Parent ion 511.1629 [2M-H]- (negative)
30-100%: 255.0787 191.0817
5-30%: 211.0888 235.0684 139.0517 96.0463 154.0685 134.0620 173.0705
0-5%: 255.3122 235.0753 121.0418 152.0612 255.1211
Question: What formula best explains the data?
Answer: C11H13FN2O4
Question: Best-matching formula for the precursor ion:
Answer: C22H25F2N4O8-
Question: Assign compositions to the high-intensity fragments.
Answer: 255.0787 C11H12FN2O4-, 211.0888 C10H12FN2O2-, 191.0817 C10H11N2O2-, 139.0517 C6H7N2O2-, 134.0620 C5H9FNO2-
Question: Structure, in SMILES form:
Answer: C1(F)(C(=O)O)CCN(C(=O)c2c(C)noc2C)C1
Question: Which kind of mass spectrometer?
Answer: Bruker timsTOF Pro 2
Question: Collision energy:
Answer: 20/40/60 eV combined
Question: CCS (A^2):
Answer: 216.2
